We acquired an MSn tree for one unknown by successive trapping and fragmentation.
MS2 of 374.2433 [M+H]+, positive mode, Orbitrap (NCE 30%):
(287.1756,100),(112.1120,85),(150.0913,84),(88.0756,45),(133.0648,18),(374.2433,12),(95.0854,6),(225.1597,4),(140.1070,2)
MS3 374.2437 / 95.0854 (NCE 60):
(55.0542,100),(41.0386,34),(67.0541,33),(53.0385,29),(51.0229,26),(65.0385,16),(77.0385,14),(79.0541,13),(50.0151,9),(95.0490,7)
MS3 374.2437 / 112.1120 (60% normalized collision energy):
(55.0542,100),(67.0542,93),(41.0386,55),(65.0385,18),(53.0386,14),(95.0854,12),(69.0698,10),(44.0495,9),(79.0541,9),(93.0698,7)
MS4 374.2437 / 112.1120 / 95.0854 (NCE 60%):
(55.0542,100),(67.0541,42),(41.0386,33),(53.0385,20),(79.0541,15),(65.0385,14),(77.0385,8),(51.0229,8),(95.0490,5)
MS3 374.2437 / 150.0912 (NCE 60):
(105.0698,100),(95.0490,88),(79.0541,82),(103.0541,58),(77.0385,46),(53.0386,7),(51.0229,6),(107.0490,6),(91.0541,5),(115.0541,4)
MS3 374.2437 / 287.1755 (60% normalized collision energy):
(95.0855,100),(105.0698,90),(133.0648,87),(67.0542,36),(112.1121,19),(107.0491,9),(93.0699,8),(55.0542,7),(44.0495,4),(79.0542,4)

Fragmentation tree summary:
C21H32N3O3+, minus C14H21N3O3 gives C7H11+
C21H32N3O3+, minus C14H18N2O3 gives C7H14N+, minus H3N gives C7H11+
C21H32N3O3+, minus C12H20N2O2 gives C9H12NO+
C21H32N3O3+, minus C4H9NO gives C17H23N2O2+
Formula: C21H31N3O3
Smiles: O=C(NCC1(N2CCOCC2)CCCCC1)NC1COc2ccccc2C1
